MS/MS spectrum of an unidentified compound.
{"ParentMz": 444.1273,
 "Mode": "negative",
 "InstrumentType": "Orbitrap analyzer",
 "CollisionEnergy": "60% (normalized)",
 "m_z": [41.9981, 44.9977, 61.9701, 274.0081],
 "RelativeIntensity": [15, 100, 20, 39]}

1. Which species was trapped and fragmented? [M+HCOO]-
2. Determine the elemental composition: C17H25N3O4S2
3. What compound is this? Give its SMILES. CCNS(=O)(=O)c1ccc(C(=O)N=S2(=O)CCCC3(CCCN3)C2)cc1
